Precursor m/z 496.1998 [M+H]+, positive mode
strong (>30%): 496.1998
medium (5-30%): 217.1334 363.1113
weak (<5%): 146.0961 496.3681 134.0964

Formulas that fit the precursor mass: C17H30F5N5O4S (-2.7 ppm), C25H29N5O4S (-3.0 ppm), C21H39ClN3O2PS2 (+3.1 ppm), C16H32ClF2N5O8 (+3.6 ppm), C15H32F2N5O9P (+3.9 ppm); 139 CHNOPSFCl formulas within 5 ppm
Composition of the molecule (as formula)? C25H29N5O4S
Proposed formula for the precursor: C25H30N5O4S+
Can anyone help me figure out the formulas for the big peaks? 363.1113 C16H19N4O4S+, 217.1334 C13H17N2O+
In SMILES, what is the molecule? O=C(NCCCN1CCCc2ccccc21)c1nnc(-c2ccc(S(=O)(=O)N3CCCC3)cc2)o1
Instrument: Orbitrap ID-X
Energy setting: NCE 15
